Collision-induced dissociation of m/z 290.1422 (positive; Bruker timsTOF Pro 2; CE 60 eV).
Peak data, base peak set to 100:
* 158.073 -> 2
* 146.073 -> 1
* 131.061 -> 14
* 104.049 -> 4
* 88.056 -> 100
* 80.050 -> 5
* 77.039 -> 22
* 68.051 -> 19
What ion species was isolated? [M+H]+. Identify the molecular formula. C14H16FN5O. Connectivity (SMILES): NC(=O)C1CC(F)CN1Cc1nncn1-c1ccccc1. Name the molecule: (2S,4R)-4-fluoro-1-[(4-phenyl-4H-1,2,4-triazol-3-yl)methyl]pyrrolidine-2-carboxamide.
